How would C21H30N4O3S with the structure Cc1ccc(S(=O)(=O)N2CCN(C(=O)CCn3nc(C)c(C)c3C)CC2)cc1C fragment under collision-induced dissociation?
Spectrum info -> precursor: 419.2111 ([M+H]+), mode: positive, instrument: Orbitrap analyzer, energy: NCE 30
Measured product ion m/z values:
# MINOR (<5%)
255.1166
# MODERATE (5-30%)
419.2120 [C21H31N4O3S+]	309.1277 [C15H21N2O3S+]	149.0232	111.0914 [C6H11N2+]	85.1009	71.0853	57.0697
# MAJOR (>30%)
165.1022 [C9H13N2O+]
